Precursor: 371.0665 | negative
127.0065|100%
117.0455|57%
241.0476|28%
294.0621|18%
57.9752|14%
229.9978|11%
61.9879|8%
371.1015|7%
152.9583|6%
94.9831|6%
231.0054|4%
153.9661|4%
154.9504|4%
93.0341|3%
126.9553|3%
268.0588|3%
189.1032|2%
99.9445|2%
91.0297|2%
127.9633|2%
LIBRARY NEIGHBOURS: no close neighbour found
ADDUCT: [M+Cl]-
CANDIDATE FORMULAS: C16H17F5S (0.0 ppm), C14H14F2N6S (+0.7 ppm), C10H17ClF4N4O2 (-1.5 ppm), C13H16ClF3N4O (+1.9 ppm), C10H18Cl2N8O (-2.9 ppm); 48 CHNOPSFCl formulas within 5 ppm
FORMULA: C13H16ClF3N4O
FRAGMENTS: 294.0621 C11H12ClF3N3O-, 127.0065 C5H4ClN2-, 93.0341 C6H5O-
SMILES: O=C(NCC1CCN(CC(F)(F)F)C1)Nc1cncc(Cl)c1
INSTRUMENT: Orbitrap ID-X
COLLISION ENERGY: NCE 60%
